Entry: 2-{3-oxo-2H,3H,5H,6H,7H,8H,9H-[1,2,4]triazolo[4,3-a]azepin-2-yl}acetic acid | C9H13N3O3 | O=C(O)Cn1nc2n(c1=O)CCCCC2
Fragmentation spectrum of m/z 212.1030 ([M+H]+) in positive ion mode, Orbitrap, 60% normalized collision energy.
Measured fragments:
peak_mz | 41.038 | 42.034 | 54.034 | 55.054 | 67.054 | 68.049 | 69.070 | 79.054 | 81.057 | 94.065 | 96.080 | 166.098
rel_int | 5.8 | 8.1 | 3.6 | 30.1 | 4.4 | 3.3 | 38.5 | 14.0 | 4.2 | 2.8 | 100.0 | 25.6
label | C3H5+ | - | - | C4H7+ | C5H7+ | - | C5H9+ | - | - | - | - | C8H12N3O+
